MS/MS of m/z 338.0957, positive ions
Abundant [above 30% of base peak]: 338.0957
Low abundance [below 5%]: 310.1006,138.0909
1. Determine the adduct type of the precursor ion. [M+H]+
2. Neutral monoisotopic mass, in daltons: 337.0885
3. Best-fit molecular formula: C18H15N3O2S
4. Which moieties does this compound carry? benzene ring; thiophene; pyrimidine
5. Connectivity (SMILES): CCCc1nc(-c2nc3scc(-c4ccccc4)c3c(=O)[nH]2)co1
6. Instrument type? Orbitrap ID-X
7. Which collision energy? 20% (normalized)
